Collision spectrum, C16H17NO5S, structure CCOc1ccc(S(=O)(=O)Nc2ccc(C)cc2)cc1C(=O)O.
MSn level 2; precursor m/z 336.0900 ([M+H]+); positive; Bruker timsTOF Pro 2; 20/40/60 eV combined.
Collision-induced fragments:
- 30-100%: 106.0657 [C7H8N+] 107.0735 [C7H9N+] 318.0783 [C16H16NO4S+]
- 5-30%: 92.0268 [C6H4O+] 120.0213 [C7H4O2+] 130.0426 [C9H6O+] 137.0248 [C7H5O3+] 200.0724 290.0470 [C14H12NO4S+]
- 0-5%: 77.0387 [C6H5+] 79.0559 [C6H7+] 91.0554 [C7H7+] 152.0626 184.9896 [C7H5O4S+] 210.0908 290.0854 [C15H16NO3S+]
Ion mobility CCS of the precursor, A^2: 183.5
